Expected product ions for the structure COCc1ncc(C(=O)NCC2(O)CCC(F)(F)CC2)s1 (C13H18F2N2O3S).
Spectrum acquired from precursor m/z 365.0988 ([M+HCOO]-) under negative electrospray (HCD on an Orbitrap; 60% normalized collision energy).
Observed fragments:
+++ [above 30% of base peak]: [41.998 [CNO-] 56.980]
++ [5-30%]: [44.998 128.017]
